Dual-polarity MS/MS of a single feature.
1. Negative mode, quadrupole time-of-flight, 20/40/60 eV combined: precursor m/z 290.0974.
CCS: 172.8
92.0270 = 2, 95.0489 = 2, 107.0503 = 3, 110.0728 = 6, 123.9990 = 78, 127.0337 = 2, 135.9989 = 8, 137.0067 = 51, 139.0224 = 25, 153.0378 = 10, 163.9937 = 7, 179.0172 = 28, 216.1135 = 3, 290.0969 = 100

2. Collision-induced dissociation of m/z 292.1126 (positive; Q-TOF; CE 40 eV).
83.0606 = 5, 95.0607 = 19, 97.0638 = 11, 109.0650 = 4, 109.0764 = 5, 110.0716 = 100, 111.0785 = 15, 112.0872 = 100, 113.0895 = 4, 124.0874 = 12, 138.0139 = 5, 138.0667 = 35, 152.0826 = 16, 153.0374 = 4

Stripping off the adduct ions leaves 291.1047 from 290.0974 as [M-H]-, 291.1053 from 292.1126 as [M+H]+.
Which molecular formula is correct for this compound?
C14H17N3O2S
Assign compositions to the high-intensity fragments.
from the [M+H]+ precursor, 152.0826 C7H10N3O+, 138.0667 C6H8N3O+, 112.0872 C5H10N3+, 110.0716 C5H8N3+, 95.0607 C5H7N2+
Structural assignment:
COc1ccc(SCC(=O)Nc2cc(C)nn2C)cc1
Compound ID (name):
N-(1,3-dimethyl-1H-pyrazol-5-yl)-2-[(4-methoxyphenyl)sulfanyl]acetamide
